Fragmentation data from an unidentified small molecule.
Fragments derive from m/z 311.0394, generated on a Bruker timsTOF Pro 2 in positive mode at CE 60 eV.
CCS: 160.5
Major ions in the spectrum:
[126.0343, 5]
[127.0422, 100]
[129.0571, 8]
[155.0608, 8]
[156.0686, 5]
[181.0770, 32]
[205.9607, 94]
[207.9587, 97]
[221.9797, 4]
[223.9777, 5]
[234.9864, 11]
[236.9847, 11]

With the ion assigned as [M+H]+, the free molecule has mass 311.0394 - 1.0073 = 310.0321.
Allowing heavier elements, C13H15BrN2O2 fits at +1.4 ppm (RDBE 7).
Key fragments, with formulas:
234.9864 C10H8BrN2+, loss of C3H8O2
221.9797 C9H7BrN2+, loss of C4H9O2
205.9607 C9H5BrN+, loss of C4H11NO2
181.0770 C12H9N2+, loss of CH7BrO2
156.0686 C10H8N2+, loss of C3H8BrO2
155.0608 C10H7N2+, loss of C3H9BrO2
129.0571 C9H7N+, loss of C4H9BrNO2
127.0422 C9H5N+, loss of C4H11BrNO2
126.0343 C9H4N+, loss of C4H12BrNO2
Substructures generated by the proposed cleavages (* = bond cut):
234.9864 *CNc1ccc2cc(Br)ccc2n1
221.9797 *Nc1ccc2cc(Br)ccc2n1
205.9607 *c1ccc2cc(Br)ccc2n1
156.0686 *CNc1ccc2cc(*)ccc2n1
This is 1-[(6-bromoquinolin-2-yl)amino]-3-methoxypropan-2-ol (C13H15BrN2O2): O(C)CC(O)CNc1ccc2cc(Br)ccc2n1
Stereochemistry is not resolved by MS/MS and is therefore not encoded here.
